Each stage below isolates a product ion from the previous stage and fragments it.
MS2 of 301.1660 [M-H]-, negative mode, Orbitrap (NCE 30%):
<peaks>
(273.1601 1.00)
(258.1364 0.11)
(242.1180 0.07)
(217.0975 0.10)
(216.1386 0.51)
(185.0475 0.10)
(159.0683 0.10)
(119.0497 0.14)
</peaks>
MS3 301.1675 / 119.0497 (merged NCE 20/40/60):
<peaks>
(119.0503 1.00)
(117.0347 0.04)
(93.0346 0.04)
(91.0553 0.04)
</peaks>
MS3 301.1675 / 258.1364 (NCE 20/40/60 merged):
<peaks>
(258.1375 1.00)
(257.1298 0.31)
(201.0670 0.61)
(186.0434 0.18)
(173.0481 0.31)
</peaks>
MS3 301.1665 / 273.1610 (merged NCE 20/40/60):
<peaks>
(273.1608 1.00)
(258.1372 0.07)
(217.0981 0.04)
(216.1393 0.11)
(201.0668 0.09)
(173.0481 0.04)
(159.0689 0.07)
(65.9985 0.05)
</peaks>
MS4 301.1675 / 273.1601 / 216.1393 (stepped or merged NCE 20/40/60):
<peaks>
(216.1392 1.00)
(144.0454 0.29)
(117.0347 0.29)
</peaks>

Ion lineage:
C16H21N4O2-, minus C8H14N4O gives C8H7O-
C16H21N4O2-, minus CH3N2 gives C15H18N2O2-
C16H21N4O2-, minus N2 gives C16H21N2O2-, minus C2H3NO gives C14H18NO-
Question: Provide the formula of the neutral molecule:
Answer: C16H22N4O2
Question: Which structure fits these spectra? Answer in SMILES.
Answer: CC(c1cccc(O)c1)N(C)C(=O)c1cn(C(C)(C)C)nn1
